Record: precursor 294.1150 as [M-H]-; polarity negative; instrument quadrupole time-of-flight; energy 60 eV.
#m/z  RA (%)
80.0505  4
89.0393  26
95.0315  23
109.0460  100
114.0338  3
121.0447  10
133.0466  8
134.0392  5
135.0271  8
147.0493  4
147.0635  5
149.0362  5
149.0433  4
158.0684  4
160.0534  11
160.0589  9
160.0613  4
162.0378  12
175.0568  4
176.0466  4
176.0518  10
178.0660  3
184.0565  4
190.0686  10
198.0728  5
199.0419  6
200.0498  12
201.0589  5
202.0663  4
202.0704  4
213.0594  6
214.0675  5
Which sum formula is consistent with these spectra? C15H18FNO4
Structure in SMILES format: C(=O)(c1cc(F)ccc1C)N1CCCC1(COC)C(=O)O
Identify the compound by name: 1-(5-fluoro-2-methylbenzoyl)-2-(methoxymethyl)pyrrolidine-2-carboxylic acid
